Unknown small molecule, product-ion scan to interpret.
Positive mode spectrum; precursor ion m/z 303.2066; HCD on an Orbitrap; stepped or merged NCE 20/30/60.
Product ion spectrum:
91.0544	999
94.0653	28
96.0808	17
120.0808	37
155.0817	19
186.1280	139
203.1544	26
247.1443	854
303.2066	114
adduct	[M+H]+
neutral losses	C4H8 (butene) to 247.1443
formula	C18H26N2O2
smiles	CC(C)(C)OC(=O)NC1CN(Cc2ccccc2)CC12CC2
